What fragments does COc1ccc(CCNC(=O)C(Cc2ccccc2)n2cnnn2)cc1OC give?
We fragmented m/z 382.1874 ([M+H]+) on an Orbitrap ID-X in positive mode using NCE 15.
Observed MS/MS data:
165.091:999[C10H13O2+] 326.187:124 354.182:124 145.076:116 208.097:99[C11H14NO3+] 284.165:71[C18H22NO2+] 382.188:66[C20H24N5O3+] 120.081:48[C8H10N+] 267.138:40[C18H19O2+] 180.102:39[C10H14NO2+] 150.068:39[C9H10O2+] 190.098:38 312.160:37[C19H22NO3+]
